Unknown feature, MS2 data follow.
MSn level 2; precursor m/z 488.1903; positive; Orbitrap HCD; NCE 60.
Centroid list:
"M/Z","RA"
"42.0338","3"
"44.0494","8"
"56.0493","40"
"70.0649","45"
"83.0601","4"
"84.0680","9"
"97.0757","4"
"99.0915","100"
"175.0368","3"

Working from [M+H]+: M = 488.1903 - 1.0073 = 487.1830 Da.
132 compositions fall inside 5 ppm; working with C24H24F3N5O3 (-0.2 ppm; RDBE 14).
Fragment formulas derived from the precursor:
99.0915 C5H11N2+, loss of C19H14F3N3O3
97.0757 C5H9N2+, loss of C19H16F3N3O3
84.0680 C4H8N2+, loss of C20H17F3N3O3
83.0601 C4H7N2+, loss of C20H18F3N3O3
70.0649 C4H8N+, loss of C20H17F3N4O3
56.0493 C3H6N+, loss of C21H19F3N4O3
44.0494 C2H6N+, loss of C22H19F3N4O3
The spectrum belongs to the C24H24F3N5O3 compound Cc1cc(-c2nc(CN3CCNCC3)no2)cc2c1C(=O)N(Cc1ccc(OC(F)(F)F)cc1)C2.
